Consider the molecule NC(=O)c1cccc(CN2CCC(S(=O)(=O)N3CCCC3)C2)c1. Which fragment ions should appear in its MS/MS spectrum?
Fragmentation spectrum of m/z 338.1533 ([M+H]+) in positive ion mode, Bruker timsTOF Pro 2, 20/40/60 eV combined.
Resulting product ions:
strong (>30%): 134.0605 [C8H8NO+] 338.1538 [C16H24N3O3S+]
medium (5-30%): 77.0386 [C6H5+] 79.0542 [C6H7+] 106.0655 [C7H8N+] 119.0495 [C8H7O+] 186.0917 [C12H12NO+] 203.1183 [C12H15N2O+] 321.1271 [C16H21N2O3S+]
weak (<5%): 91.0545 [C7H7+] 116.0501 [C8H6N+] 188.1070 [C12H14NO+] 252.0684 [C12H14NO3S+]
CCS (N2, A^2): 178.1
